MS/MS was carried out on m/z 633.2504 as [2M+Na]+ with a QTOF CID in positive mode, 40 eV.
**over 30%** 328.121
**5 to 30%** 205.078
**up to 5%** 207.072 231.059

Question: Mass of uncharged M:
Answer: 305.1310
Question: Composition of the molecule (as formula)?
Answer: C14H19N5OS
Question: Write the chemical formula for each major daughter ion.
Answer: 328.121 C14H19N5NaOS+; 205.078 C9H14N2NaS+
Question: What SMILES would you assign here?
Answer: Cc1nc2c(s1)CCCC2CNC(=O)Nc1cnn(C)c1
Question: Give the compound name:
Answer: 1-(1-methyl-1H-pyrazol-4-yl)-3-[(2-methyl-4,5,6,7-tetrahydro-1,3-benzothiazol-4-yl)methyl]urea
